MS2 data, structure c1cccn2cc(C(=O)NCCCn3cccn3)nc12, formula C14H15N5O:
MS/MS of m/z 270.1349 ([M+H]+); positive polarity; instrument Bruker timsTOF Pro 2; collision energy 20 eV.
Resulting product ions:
109.076 139
145.040 75
174.067 155
202.098 999
270.135 313
Ion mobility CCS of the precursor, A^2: 161.2
